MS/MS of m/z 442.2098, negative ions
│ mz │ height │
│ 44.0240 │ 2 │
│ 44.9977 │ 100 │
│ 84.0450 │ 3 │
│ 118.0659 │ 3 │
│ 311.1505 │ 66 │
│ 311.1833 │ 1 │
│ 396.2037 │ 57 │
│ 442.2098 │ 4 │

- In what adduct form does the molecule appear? [M+HCOO]-
- Formula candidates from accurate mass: C12H29FN9O3P (+0.2 ppm), C20H35Cl2F2N (+0.3 ppm), C21H27N5O3 (+0.5 ppm), C20H31NO7 (+3.9 ppm); 27 CHNOPSFCl formulas within 5 ppm
- Formula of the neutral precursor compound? C21H27N5O3
- Fragment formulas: 396.2037 C21H26N5O3-, 311.1505 C17H19N4O2-
- Tentative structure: O=C(Nc1cnn(CC2CCCO2)c1)NC(CN1CCCC1=O)c1ccccc1
- Instrument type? Orbitrap ID-X
- Which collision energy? NCE 15
